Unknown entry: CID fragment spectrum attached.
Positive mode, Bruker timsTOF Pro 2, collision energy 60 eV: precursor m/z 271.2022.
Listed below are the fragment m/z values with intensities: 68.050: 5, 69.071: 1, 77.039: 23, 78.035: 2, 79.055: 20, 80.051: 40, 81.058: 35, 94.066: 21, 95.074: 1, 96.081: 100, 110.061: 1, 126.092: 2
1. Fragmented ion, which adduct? [M+H]+
2. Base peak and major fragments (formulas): 96.081 C6H10N+; 94.066 C6H8N+; 81.058 C5H7N+; 80.051 C5H6N+; 79.055 C6H7+; 77.039 C6H5+; 68.050 C4H6N+
3. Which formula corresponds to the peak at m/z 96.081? C6H10N+
4. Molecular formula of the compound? C14H26N2O3
5. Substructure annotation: amide, methoxy, secondary amine, morpholine, pyrrolidine
6. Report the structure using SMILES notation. COCCC1(C(=O)N2CCOC(C)(C)C2)CCNC1
